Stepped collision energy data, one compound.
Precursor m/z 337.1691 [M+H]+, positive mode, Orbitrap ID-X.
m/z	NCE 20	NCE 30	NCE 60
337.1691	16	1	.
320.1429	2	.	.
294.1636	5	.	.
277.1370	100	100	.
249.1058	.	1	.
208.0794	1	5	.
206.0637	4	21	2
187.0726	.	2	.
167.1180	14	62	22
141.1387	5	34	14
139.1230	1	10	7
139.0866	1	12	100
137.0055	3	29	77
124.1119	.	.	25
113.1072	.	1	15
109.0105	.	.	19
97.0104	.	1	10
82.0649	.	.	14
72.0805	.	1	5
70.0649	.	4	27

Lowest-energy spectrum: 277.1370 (C15H21N2OS+) on top. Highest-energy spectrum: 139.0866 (C7H11N2O+) on top.
{"formula": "C16H24N4O2S", "smiles": "NC(=O)NC(CC(=O)N1CCC(N2CCCC2)C1)c1cccs1"}
